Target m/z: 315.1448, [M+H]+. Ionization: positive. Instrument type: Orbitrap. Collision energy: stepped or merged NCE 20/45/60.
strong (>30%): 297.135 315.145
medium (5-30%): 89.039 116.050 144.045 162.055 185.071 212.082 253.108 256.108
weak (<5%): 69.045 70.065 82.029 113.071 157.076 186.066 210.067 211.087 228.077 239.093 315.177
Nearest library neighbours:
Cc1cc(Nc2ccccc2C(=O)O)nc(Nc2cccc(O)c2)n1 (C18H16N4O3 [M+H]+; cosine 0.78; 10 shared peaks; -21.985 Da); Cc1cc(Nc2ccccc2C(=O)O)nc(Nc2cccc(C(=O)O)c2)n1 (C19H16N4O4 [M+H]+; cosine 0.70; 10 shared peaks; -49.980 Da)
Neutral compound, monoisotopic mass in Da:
314.1379
Composition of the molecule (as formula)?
C16H18N4O3
What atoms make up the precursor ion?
C16H19N4O3+
Formula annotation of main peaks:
297.135 C16H17N4O2+; 256.108 C14H14N3O2+; 253.108 C14H13N4O+; 212.082 C12H10N3O+; 89.039 C7H5+
Neutral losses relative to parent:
H2O (water) to 297.135
Structural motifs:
carboxylic acid, aniline nitrogen, benzene ring, morpholine, pyrimidine
Structure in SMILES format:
Cc1cc(Nc2ccccc2C(=O)O)nc(N2CCOCC2)n1
